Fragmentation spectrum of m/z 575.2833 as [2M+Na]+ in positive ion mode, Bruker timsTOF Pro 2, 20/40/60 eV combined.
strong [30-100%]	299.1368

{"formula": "C15H20N2O3"}
